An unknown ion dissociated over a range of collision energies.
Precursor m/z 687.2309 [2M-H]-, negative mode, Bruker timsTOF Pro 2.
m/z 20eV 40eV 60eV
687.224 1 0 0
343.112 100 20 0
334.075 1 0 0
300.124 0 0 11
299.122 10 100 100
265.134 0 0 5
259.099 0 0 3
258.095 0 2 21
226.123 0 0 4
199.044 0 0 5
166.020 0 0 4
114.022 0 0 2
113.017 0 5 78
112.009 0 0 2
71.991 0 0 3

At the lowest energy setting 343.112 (C18H19N2O3S-) is the base peak; at the highest, 299.122 (C17H19N2OS-) is.
Fragments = 343.112 C18H19N2O3S-; 299.122 C17H19N2OS-; 113.017 C4H5N2S-
Formula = C18H20N2O3S
Smiles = n1c(C(=O)O)csc1CNC(=O)C1CC1c1ccc(C(C)C)cc1
